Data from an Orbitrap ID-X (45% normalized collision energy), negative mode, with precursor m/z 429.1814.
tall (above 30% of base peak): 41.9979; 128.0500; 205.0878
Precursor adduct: [M-H]-
MolecularFormula: C26H26N2O4
What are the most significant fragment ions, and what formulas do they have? 128.0500 C9H6N-; 41.9979 CNO-
Based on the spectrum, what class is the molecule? Organoheterocyclic compounds / Indoles and derivatives
Functional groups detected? amide, methoxy, benzene ring, indole
Structure, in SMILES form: COc1cc(C(=O)NCC(c2ccccc2)c2c[nH]c3ccccc23)cc(OC)c1OC
